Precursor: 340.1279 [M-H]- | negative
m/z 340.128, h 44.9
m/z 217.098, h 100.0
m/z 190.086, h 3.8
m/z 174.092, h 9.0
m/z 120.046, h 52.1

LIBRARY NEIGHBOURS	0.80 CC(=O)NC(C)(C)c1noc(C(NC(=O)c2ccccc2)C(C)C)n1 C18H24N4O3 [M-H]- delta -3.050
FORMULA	C16H18F3N3O2
SMILES	CC(C)C(NC(=O)c1ccccc1)c1nc(CCC(F)(F)F)no1
INSTRUMENT	Bruker timsTOF Pro 2
COLLISION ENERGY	20 eV
CCS	183.1
